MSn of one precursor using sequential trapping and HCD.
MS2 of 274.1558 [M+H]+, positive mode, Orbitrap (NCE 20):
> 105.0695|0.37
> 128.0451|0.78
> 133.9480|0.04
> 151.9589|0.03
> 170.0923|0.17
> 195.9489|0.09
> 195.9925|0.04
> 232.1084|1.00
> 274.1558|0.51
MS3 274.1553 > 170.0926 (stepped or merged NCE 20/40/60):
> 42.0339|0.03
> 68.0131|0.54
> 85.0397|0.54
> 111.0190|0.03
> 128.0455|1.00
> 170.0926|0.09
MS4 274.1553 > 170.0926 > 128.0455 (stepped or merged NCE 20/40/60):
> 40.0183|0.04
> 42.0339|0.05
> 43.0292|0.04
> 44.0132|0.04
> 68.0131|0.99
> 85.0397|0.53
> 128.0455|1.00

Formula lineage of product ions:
C15H20N3O2+ -(C8H8)-> C7H12N3O2+ -(C3H6)-> C4H6N3O2+
{"formula": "C15H19N3O2", "smiles": "CC(Nc1cc(=O)n(C(C)C)c(=O)[nH]1)c1ccccc1", "name": "Mavacamten"}
